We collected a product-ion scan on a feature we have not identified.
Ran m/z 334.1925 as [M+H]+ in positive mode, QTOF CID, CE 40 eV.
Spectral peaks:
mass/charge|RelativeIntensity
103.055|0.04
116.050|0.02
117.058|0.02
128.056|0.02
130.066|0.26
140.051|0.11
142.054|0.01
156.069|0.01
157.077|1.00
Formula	C21H23N3O
Groups	secondary amine; benzene ring; pyrazole
Smiles	c1ccc(-c2n[nH]cc2CNCC2CCOC2c2ccccc2)cc1
